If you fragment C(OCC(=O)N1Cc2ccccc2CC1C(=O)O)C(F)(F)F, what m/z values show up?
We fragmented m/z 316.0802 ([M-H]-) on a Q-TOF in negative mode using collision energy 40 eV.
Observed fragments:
(78.999 999)
(90.999 126)
(130.066 710) (C9H8N-)
(142.065 161) (C10H8N-)
(154.066 162) (C11H8N-)
(170.061 326) (C11H8NO-)
(176.072 788) (C10H10NO2-)
(194.062 171)
Collision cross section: 179.5
